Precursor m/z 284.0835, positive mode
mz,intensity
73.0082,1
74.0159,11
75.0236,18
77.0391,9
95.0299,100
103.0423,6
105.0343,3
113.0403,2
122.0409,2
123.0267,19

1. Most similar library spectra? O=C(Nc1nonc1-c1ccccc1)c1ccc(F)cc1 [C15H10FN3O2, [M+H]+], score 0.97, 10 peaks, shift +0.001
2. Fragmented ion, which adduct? [M+H]+
3. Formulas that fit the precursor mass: C9H15ClF5NO (0.0 ppm), C7H12ClF2N7O (+0.8 ppm), C15H10FN3O2 (+1.8 ppm); 32 CHNOPSFCl formulas within 10 ppm
4. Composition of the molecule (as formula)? C15H10FN3O2
5. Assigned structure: c1(-c2nonc2NC(=O)c2cccc(F)c2)ccccc1
6. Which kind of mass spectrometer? Bruker timsTOF Pro 2
7. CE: 60 eV
8. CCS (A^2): 160.0
